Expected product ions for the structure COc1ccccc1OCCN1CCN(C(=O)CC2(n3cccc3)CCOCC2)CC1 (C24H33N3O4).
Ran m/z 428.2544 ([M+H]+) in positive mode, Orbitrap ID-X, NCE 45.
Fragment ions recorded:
68.0491 (115)
84.0680 (47)
107.0488 (68)
111.0912 (107)
113.1069 (481)
120.0803 (51)
139.0862 (238)
150.0911 (447)
151.0750 (81)
194.1172 (120)
207.1500 (44)
234.1364 (78)
235.1440 (169)
237.1597 (1000)
263.1392 (586)
318.1703 (92)
331.2019 (183)
343.2018 (112)
350.1194 (71)
361.2124 (312)
